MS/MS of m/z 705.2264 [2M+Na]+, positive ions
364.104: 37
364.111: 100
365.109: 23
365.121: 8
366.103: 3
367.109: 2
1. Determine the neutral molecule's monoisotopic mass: 341.1198
2. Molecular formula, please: C18H19N3O2S
3. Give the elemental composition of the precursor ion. C36H38N6NaO4S2+
4. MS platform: Bruker timsTOF Pro 2
5. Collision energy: 20 eV
6. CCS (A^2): 253.6
